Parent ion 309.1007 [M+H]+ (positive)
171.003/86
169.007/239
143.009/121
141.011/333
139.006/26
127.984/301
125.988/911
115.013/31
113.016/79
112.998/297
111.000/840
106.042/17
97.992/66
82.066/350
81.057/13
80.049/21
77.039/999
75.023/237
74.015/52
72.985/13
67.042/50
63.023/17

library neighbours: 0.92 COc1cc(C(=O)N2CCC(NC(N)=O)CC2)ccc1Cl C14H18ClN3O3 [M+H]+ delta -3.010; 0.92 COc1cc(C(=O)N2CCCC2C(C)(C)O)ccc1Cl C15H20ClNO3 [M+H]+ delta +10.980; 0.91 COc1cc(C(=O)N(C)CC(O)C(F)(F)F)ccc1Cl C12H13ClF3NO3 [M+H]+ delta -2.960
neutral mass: 308.0928
formula: C15H17ClN2O3
diagnostic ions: 77.039 = phenyl
smiles: COc1cc(C(=O)NCCc2c(C)noc2C)ccc1Cl
instrument: Bruker timsTOF Pro 2
collision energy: 60 eV
ccs: 173.1
